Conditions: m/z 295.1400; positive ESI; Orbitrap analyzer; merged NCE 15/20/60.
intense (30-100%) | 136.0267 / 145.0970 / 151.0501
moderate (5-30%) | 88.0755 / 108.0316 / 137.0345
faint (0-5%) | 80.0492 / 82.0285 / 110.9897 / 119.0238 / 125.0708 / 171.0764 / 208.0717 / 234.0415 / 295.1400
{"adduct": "[M+H]+", "formula": "C13H18N4O4", "groups": "amide; methoxy; urea; pyridine; morpholine", "smiles": "COc1ccc(NC(=O)NCC(=O)N2CCOCC2)cn1"}
